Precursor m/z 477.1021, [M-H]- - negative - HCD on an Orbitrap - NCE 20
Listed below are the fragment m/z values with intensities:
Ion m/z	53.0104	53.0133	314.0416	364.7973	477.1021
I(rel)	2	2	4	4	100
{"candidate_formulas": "C22H19ClN8OS (+0.6 ppm), C14H20ClF5N8OS (+0.9 ppm), C16H27ClO14 (+0.9 ppm), C22H22O12 (-3.7 ppm), C19H25ClF2N4O2S2 (+3.8 ppm); 218 CHNOPSFCl formulas within 5 ppm", "formula": "C22H22O12", "class": "Flavonoid glycosides", "np_class": "Shikimates and Phenylpropanoids > Flavonoids > Flavonols", "groups": "phenol, alcohol, methoxy, glycoside, benzene ring", "name": "isorhamnetin-3-O-glucoside", "smiles": "COc1cc(-c2oc3cc(O)cc(O)c3c(=O)c2OC2OC(CO)C(O)C(O)C2O)ccc1O"}
